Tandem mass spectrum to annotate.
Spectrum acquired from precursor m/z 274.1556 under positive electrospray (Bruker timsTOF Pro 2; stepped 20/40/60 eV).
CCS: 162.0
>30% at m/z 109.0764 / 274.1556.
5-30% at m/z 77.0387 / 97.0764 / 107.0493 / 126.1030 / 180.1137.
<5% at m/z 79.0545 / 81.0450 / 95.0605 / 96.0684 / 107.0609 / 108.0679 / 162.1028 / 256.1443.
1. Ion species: [M+H]+
2. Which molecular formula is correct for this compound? C15H19N3O2
3. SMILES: Cn1ccnc1CCNC(=O)CCOc1ccccc1
4. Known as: N-[2-(1-methyl-1H-imidazol-2-yl)ethyl]-3-phenoxypropanamide
